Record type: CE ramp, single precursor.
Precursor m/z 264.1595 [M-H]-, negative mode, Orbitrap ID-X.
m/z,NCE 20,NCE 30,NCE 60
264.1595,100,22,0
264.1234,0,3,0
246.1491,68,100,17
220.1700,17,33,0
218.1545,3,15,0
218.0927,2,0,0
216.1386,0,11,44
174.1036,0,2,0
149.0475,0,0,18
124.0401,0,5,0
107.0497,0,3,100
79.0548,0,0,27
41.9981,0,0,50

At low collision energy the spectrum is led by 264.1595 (C15H22NO3-); at high energy, 107.0497 (C7H7O-) takes over.
Which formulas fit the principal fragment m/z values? 246.1491 C15H20NO2-; 220.1700 C14H22NO-; 218.1545 C14H20NO-; 216.1386 C14H18NO-; 149.0475 C8H7NO2-; 107.0497 C7H7O-; 79.0548 C6H7-; 41.9981 CNO-
MolecularFormula: C15H23NO3
SMILES: C1CC(C)CCC1NC(=O)C1CC=CCC1C(=O)O
